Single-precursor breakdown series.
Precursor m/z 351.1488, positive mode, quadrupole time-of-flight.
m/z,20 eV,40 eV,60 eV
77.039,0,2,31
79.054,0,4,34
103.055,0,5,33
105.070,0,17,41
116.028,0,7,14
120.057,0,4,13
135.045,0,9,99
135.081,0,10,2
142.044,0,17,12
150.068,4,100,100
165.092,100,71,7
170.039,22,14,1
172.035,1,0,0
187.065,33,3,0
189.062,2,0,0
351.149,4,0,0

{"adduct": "[M+H]+", "formula": "C16H22N4O3S", "smiles": "COc1ccc(OC)c(C(C)NC(=O)C(C)Sc2nncn2C)c1"}
